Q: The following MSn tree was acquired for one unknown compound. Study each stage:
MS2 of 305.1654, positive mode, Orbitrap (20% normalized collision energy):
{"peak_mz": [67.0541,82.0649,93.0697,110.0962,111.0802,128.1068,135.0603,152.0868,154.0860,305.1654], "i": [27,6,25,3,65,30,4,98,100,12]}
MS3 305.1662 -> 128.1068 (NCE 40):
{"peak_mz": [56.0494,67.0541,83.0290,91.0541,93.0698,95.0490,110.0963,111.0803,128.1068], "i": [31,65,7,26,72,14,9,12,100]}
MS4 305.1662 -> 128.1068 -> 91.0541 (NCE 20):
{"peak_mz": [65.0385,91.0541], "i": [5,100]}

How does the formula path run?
C17H22FN2O2+ -(C10H8FNO)-> C7H14NO+ -(H7NO)-> C7H7+
ADDUCT	[M+H]+
FORMULA	C17H21FN2O2
SMILES	O=C(NC1CC1c1cccc(F)c1)N1C2CCC1C(CO)C2
NAME	N-[2-(3-fluorophenyl)cyclopropyl]-2-(hydroxymethyl)-7-azabicyclo[2.2.1]heptane-7-carboxamide
